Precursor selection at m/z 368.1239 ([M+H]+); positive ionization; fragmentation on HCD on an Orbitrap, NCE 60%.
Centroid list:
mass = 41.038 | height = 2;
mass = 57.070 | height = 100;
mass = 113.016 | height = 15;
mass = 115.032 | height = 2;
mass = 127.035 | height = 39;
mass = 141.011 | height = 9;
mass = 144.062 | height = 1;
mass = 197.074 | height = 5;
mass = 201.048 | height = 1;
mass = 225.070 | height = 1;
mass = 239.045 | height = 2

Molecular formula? C17H19F2N3O2S. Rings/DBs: 9. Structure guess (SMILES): CC(C)(C)C(=O)Nc1nc(CC(=O)NCc2c(F)cccc2F)cs1.
